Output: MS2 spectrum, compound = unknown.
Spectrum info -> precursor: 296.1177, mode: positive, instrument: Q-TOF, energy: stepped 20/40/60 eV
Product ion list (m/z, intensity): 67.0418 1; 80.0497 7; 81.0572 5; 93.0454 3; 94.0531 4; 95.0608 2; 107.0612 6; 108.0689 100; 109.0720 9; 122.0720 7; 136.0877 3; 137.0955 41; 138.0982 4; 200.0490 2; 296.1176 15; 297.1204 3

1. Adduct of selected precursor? [M+H]+
2. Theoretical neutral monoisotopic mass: 295.1103
3. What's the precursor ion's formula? C12H18N5O2S+
4. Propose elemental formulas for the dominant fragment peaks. 122.0720 C6H8N3+; 108.0689 C6H8N2+; 107.0612 C6H7N2+; 94.0531 C5H6N2+; 80.0497 C5H6N+
5. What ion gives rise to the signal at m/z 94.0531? C5H6N2+
6. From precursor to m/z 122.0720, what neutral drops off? C6H10N2O2S
7. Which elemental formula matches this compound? C12H17N5O2S
8. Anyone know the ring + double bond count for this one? 7
9. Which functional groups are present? aniline nitrogen; sulfonamide; pyridine; pyrazole
10. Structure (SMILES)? CCn1cc(S(=O)(=O)Nc2cccnc2N(C)C)cn1
